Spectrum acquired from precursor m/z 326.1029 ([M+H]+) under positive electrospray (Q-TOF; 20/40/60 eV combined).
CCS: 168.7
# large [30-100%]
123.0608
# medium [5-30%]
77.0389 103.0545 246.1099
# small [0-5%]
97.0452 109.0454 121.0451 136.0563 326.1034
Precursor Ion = C16H18F2NO2S+
Fragments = 246.1099 C15H14F2N+; 123.0608 C8H8F+; 103.0545 C8H7+; 77.0389 C6H5+
Diagnostic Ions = 109.0454 = fluorobenzyl, 77.0389 = phenyl
Formula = C16H17F2NO2S
Groups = aniline nitrogen, benzene ring, aryl fluoride
Smiles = Cc1ccc(F)cc1CNc1ccc(F)cc1CS(C)(=O)=O
